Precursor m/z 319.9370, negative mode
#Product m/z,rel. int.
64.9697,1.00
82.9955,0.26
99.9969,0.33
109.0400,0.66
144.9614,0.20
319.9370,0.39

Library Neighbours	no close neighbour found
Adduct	[M-H]-
Formula	C11H9Cl2NO2S2
Fragments	144.9614 C6H3Cl2-; 82.9955 C4H3S-; 64.9697 HO2S-
Smiles	O=S(=O)(NCc1cccs1)c1cc(Cl)ccc1Cl
Instrument	Orbitrap ID-X
Collision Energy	30% (normalized)
